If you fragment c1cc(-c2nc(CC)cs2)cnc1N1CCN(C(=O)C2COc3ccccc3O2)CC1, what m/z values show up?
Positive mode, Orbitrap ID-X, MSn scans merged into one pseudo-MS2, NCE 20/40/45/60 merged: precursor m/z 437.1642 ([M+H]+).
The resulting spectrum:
+++ (30-100%): 232.0902 [C12H14N3S+],275.1324 [C14H19N4S+]
++ (5-30%): 43.0178 [C2H3O+],55.0178 [C3H3O+],98.0599 [C5H8NO+],135.0439 [C8H7O2+],146.0713,174.0248 [C9H6N2S+],189.0481 [C10H9N2S+],217.0669,329.1429 [C17H21N4OS+],437.1644 [C23H25N4O3S+]
